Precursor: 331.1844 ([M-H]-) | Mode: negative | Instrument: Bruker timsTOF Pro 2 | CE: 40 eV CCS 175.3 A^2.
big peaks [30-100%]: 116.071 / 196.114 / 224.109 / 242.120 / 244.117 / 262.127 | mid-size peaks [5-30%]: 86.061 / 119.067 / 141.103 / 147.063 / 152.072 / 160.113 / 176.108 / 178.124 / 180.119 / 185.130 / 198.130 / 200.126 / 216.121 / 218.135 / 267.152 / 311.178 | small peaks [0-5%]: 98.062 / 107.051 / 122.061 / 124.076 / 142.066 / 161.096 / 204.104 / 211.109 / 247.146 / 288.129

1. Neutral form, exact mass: 332.1911
2. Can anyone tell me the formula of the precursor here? C16H25F2N2O3-
3. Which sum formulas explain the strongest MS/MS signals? 262.127 C12H18F2NO3-; 244.117 C12H16F2NO2-; 224.109 C12H15FNO2-
4. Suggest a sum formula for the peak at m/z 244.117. C12H16F2NO2-
5. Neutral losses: C4H9NO (morpholine) to 244.117
6. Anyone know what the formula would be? C16H26F2N2O3
7. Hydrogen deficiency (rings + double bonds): 4
8. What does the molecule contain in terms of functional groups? amide; morpholine
9. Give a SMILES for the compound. N1(C(=O)C(NC(=O)C2CCC(F)(F)CC2)C(C)C)CCOCC1
